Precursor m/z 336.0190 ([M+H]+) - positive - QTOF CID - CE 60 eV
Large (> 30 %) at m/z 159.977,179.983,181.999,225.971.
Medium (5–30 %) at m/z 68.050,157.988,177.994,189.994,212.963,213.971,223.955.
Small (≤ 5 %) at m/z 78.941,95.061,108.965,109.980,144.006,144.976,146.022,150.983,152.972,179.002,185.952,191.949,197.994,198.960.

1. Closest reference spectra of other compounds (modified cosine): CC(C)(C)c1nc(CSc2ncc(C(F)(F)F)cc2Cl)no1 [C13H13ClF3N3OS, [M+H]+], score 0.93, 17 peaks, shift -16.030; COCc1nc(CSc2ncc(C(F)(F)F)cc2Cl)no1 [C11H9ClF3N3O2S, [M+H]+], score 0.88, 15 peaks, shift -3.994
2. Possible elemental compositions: C15H3ClFN7 (-1.6 ppm), C12H9ClF3N3OS (+3.1 ppm), C12H12ClF2N3S2 (-3.6 ppm), C12H6ClF4N3O2 (+9.7 ppm); 100 CHNOPSFCl formulas within 10 ppm
3. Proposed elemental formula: C12H9ClF3N3OS
4. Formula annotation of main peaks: 225.971 C7H4ClF3NS+, 223.955 C7H2ClF3NS+, 213.971 C6H4ClF3NS+, 212.963 C6H3ClF3NS+, 181.999 C6H4ClF3N+, 179.983 C6H2ClF3N+, 177.994 C6H3F3NS+, 159.977 C6HClF2N+
5. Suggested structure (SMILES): FC(F)(F)c1cnc(SCc2noc(C3CC3)n2)c(Cl)c1
